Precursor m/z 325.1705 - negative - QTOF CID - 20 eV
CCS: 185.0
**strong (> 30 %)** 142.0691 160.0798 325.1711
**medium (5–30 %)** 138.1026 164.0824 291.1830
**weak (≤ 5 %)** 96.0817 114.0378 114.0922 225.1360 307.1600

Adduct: [M-H]-
Formula: C15H26N4O2S
Groups: alcohol; urea; thioether; pyrazole
Smiles: CC(C)c1nn(C)cc1NC(=O)N(CCO)C1CCSCC1
Name: 1-(2-hydroxyethyl)-3-[1-methyl-3-(propan-2-yl)-1H-pyrazol-4-yl]-1-(thian-4-yl)urea
